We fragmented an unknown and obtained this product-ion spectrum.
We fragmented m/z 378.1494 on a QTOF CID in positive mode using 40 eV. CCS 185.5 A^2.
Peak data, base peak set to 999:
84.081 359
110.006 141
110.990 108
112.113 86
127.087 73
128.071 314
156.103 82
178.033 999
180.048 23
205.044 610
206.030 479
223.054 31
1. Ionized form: [M+H]+
2. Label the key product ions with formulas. 205.044 C10H9N2OS+, 178.033 C9H8NOS+, 128.071 C6H10NO2+, 112.113 C7H14N+, 84.081 C5H10N+
3. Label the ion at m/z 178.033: C9H8NOS+
4. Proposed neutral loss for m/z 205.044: C8H15NO3
5. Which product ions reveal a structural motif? 84.081 = tetrahydropyridinium (piperidine type)
6. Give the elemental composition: C18H23N3O4S
7. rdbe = 9
8. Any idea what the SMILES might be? CCOC(=O)N1CCC(NC(=O)Cc2nc(-c3cccs3)oc2C)CC1
